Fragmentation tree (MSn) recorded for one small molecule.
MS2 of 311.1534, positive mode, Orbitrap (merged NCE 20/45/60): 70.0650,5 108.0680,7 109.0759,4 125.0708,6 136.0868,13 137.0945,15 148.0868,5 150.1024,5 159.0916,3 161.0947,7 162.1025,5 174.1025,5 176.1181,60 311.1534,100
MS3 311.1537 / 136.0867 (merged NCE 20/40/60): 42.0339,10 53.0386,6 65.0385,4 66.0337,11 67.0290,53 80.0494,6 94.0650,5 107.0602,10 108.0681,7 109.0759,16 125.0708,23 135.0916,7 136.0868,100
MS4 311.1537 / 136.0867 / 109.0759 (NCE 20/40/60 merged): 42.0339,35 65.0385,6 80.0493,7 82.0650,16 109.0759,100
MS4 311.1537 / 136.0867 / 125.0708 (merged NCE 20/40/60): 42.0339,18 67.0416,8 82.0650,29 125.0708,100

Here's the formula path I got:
C14H23N4O2S+, minus C7H13NO2S gives C7H10N3+, minus CHN gives C6H9N2+
1. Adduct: [M+H]+
2. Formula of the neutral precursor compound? C14H22N4O2S
3. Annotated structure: Cc1cc(C)nc(N2CCC(N(C)S(=O)(=O)C3CC3)C2)n1
